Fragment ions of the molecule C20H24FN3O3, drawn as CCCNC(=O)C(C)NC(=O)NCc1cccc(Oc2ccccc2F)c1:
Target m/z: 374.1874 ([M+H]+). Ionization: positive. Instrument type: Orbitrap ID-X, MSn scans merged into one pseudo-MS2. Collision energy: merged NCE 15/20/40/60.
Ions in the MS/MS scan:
strong (>30%): 44.049 [C2H6N+] 60.081 [C3H10N+] 131.118 [C6H15N2O+]
medium (5-30%): 315.114 [C17H16FN2O3+]
weak (<5%): 188.107
